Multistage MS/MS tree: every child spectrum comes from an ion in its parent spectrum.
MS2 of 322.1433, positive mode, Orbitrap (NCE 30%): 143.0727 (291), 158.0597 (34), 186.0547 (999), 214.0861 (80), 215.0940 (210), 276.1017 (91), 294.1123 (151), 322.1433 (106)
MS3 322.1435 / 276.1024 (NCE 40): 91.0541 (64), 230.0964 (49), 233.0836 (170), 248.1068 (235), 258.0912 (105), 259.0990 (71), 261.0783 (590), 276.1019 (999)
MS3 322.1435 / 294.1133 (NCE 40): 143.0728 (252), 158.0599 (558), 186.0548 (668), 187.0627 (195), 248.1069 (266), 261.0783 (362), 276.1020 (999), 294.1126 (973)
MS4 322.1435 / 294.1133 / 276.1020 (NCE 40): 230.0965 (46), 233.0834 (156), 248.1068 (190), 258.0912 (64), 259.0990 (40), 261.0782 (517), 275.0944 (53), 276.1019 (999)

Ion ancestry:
C20H20NO3+, minus C2H6O gives C18H14NO2+
C20H20NO3+, minus C2H4 gives C18H16NO3+, minus H2O gives C18H14NO2+
What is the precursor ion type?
[M+H]+
Deduce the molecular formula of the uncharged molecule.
C20H19NO3
Structure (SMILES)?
CCOC(=O)c1cc2ccccc2nc1COc1ccccc1C
